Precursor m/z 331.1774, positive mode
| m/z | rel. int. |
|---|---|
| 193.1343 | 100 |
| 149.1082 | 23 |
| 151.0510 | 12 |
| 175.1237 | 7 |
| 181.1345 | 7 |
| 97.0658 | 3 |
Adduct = [M+H]+
Candidate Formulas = C16H27ClN2O3 (-2.7 ppm), C17H22N4O3 (+2.8 ppm), C17H22F4N2 (-5.4 ppm), C11H23N8O2P (+6.0 ppm), C12H22F4N4O2 (+6.8 ppm); 37 CHNOPSFCl formulas within 10 ppm
Formula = C17H22N4O3
Fragments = 193.1343 C11H17N2O+; 151.0510 C7H7N2O2+; 149.1082 C9H13N2+
Groups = amide, pyridine, pyrazole
Smiles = CCn1cc(C2OCCCC2CNC(=O)c2ncccc2O)cn1
Instrument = Bruker timsTOF Pro 2
Collision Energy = 20 eV
Ccs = 179.7
